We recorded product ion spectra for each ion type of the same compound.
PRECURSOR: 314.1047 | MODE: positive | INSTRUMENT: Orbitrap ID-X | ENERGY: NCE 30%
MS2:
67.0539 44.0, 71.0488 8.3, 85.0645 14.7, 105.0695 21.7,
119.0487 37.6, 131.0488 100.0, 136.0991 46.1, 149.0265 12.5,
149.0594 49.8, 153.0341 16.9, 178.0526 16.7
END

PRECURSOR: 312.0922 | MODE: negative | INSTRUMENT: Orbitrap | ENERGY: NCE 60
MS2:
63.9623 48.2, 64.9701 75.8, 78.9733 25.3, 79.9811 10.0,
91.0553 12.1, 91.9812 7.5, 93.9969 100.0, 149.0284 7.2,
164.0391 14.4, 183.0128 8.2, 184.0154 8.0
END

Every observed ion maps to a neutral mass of 313.0974 from 314.1047 as [M+H]+; 313.0995 from 312.0922 as [M-H]-.
Elemental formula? C14H19NO5S. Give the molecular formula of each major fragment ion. from the [M+H]+ precursor, 149.0594 C9H9O2+, 131.0488 C9H7O+, 119.0487 C8H7O+, 105.0695 C8H9+, 67.0539 C5H7+. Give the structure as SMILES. O=C(O)c1ccc(CCNS(=O)(=O)CC2CCCO2)cc1.
